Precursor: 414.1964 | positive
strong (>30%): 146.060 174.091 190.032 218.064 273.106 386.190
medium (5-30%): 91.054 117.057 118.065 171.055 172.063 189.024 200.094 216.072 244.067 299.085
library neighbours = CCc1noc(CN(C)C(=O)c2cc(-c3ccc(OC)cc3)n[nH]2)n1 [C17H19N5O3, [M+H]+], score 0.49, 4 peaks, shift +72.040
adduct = [M+H]+
candidate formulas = C15H26F3N5O5 (+1.3 ppm), C18H28FN5O3S (-1.4 ppm), C21H27N5O2S (+1.4 ppm), C20H32ClN3O2S (-3.0 ppm), C28H28ClN (-4.6 ppm); 45 CHNOPSFCl formulas within 5 ppm
formula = C21H27N5O2S
precursor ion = C21H28N5O2S+
groups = amide, benzene ring, thiazole
smiles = C(C)(C)CCNC(=O)c1sc(-c2nnn(-c3ccc(OCC)cc3)c2C)nc1C
instrument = Orbitrap ID-X, MSn scans merged into one pseudo-MS2
collision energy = merged NCE 20/30/40/60
